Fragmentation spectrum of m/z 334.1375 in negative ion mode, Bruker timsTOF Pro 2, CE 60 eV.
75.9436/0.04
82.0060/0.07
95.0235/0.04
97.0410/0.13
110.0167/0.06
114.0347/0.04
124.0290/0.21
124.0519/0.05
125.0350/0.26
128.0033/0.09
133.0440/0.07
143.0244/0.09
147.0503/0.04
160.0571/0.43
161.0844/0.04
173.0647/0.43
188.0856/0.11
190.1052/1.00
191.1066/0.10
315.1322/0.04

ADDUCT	[M-H]-
FORMULA	C17H19F2N3O2
FRAGMENTS	173.0647 C11H8FN-; 160.0571 C10H7FN-; 125.0350 C5H5N2O2-
GROUPS	amide; benzene ring; pyrazole; aryl fluoride
SMILES	Cn1nc(C(=O)NCC2(c3c(F)cccc3F)CCCC2)cc1O
